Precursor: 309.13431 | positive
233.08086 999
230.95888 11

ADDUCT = [M+H]+
FORMULA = C16H20O6
SMILES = COCCOCCc1c(C)c2cc(OC)c(O)cc2oc1=O
INSTRUMENT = Orbitrap ID-X
COLLISION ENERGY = NCE 20%
